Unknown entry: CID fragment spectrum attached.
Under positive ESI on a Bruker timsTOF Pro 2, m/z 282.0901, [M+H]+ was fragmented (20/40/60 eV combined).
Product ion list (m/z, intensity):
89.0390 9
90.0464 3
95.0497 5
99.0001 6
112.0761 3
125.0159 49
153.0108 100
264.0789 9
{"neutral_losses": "H2O (water) to 264.0789", "diagnostic_ions": "125.0159 = chlorobenzyl", "formula": "C14H16ClNO3", "rdbe": "7", "smiles": "Cc1cc(Cl)ccc1C(=O)NC1CCCC1C(=O)O"}
